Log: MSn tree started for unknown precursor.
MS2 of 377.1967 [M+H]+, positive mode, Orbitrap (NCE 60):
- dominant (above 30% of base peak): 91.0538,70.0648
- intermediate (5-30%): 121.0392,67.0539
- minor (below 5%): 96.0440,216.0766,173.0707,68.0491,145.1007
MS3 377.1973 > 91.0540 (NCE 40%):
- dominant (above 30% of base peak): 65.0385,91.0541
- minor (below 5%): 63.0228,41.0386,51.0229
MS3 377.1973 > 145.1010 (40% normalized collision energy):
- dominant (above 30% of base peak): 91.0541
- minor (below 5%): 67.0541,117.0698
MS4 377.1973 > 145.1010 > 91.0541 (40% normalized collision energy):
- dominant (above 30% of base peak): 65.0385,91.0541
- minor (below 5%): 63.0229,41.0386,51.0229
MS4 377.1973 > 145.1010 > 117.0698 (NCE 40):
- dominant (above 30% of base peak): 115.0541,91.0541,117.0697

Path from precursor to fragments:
C22H25N4O2+ -(C15H18N4O2)-> C7H7+
C22H25N4O2+ -(C11H12N4O2)-> C11H13+ -(C4H6)-> C7H7+
C22H25N4O2+ -(C11H12N4O2)-> C11H13+ -(C2H4)-> C9H9+
1. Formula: C22H24N4O2
2. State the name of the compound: 3-[(5-cyanopyridin-2-yl)oxy]-N-[cyclobutyl(phenyl)methyl]pyrrolidine-1-carboxamide
3. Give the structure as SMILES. C1CC(Oc2ccc(C#N)cn2)CN1C(=O)NC(c1ccccc1)C1CCC1
